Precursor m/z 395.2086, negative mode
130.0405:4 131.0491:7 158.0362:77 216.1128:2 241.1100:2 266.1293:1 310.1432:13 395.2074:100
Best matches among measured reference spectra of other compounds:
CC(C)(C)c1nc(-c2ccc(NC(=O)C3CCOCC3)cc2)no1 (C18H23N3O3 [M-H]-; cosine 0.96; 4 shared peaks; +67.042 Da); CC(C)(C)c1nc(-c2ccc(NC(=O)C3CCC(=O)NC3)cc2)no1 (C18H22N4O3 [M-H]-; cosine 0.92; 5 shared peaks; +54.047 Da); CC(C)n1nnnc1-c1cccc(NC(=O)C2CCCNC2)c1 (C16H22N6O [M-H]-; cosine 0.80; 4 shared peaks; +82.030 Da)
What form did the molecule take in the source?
[M-H]-
Neutral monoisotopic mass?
396.2161
Candidate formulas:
C22H28N4O3 (-0.7 ppm), C21H36Cl2F2 (-0.8 ppm), C10H28F4N10S (+0.9 ppm), C19H35ClF2N2S (-4.7 ppm), C17H34FN2O5P (-7.7 ppm); 64 CHNOPSFCl formulas within 10 ppm
Molecular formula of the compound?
C22H28N4O3
Can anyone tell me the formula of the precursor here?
C22H27N4O3-
What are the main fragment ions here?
158.0362 C8H4N3O-, 131.0491 C9H7O-, 130.0405 C7H4N3-
What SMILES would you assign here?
CC(C)(C)c1nc(-c2ccc(NC(=O)C3CCN(C(=O)C4CC4)CC3)cc2)no1
MS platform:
Bruker timsTOF Pro 2
CE:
stepped 20/40/60 eV
Collision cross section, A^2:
229.4
